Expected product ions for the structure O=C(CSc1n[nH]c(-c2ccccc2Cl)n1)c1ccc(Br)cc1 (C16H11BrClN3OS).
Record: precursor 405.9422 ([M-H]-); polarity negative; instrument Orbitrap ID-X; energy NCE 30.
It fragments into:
30-100%	178.016, 208.980
5-30%	57.975, 180.974, 405.940
0-5%	41.998, 78.918, 212.937, 214.916, 372.960
